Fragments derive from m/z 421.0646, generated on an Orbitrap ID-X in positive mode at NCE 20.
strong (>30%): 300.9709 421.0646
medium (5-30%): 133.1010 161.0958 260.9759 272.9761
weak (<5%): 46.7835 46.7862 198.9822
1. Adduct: [M+H]+
2. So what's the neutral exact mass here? 420.0578
3. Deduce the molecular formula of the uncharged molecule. C19H18Cl2N4OS
4. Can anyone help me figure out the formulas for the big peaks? 300.9709 C10H7Cl2N4OS+, 272.9761 C9H7Cl2N4S+, 260.9759 C8H7Cl2N4S+, 161.0958 C11H13O+, 133.1010 C10H13+
5. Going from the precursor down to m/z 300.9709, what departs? C9H12
6. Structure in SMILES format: Cc1cc(C)c(C(=O)CSc2nnc(-c3ccc(Cl)cc3Cl)n2N)c(C)c1
